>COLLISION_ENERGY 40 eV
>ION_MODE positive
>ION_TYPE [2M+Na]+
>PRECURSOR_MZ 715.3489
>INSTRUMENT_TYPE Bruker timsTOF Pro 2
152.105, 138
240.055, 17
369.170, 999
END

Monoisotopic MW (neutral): 346.1805. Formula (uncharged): C18H23FN4O2. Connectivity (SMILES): C1CCN(C(=O)Nc2cc(C)n(-c3cccc(F)c3)n2)C1C(C)(C)O.
